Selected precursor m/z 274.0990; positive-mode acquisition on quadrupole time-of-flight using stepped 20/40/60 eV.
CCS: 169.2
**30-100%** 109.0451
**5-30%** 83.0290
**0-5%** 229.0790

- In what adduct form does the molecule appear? [M+H]+
- Molecular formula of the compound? C14H12FN3O2
- MS2 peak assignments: 109.0451 C7H6F+
- Interpret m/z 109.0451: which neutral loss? C7H7N3O2
- Output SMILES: NC(=O)c1ccc(C(=O)NCc2ccc(F)cc2)nc1
- Proper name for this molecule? N2-[(4-fluorophenyl)methyl]pyridine-2,5-dicarboxamide
